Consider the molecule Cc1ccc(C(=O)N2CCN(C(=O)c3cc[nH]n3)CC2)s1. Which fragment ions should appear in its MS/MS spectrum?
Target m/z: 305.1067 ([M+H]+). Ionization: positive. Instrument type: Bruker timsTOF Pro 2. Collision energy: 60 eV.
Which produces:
[95.0250,12] [C4H3N2O+] [97.0114,19] [C5H5S+] [125.0064,100] [C6H5OS+]
